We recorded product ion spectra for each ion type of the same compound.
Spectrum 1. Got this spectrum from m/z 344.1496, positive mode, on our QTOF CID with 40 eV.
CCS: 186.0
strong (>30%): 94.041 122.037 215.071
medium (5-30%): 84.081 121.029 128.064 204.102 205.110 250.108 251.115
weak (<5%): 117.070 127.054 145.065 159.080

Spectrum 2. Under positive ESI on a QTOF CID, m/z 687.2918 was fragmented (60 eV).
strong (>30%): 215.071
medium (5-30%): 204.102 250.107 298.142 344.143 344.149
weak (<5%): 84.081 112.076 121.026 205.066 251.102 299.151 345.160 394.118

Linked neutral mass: 343.1423 from 344.1496 as [M+H]+, 343.1423 from 687.2918 as [2M+H]+
1. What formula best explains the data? C19H21NO5
2. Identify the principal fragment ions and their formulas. from the [M+H]+ precursor, 215.071 C13H11O3+; 205.110 C12H15NO2+; 122.037 C7H6O2+; 121.029 C7H5O2+; 94.041 C6H6O+
3. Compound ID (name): 3-methyl-1-[5-methyl-4-(phenoxymethyl)furan-2-carbonyl]pyrrolidine-3-carboxylic acid
4. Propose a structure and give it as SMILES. Cc1oc(C(=O)N2CCC(C)(C(=O)O)C2)cc1COc1ccccc1
